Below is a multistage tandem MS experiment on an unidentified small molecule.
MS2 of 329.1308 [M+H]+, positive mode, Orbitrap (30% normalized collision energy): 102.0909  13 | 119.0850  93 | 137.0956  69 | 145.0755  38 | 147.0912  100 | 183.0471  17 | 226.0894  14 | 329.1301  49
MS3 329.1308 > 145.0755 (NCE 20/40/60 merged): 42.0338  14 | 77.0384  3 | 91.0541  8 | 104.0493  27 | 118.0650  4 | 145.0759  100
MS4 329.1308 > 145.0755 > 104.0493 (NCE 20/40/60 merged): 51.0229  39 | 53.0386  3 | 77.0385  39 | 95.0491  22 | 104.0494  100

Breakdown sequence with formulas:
C18H21N2O2S+ -(C9H12O2S)-> C9H9N2+ -(C2H3N)-> C7H6N+
State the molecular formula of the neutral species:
C18H20N2O2S
Structural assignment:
Cc1cc(C)c(S(=O)(=O)N2CCN=C2c2ccccc2)c(C)c1
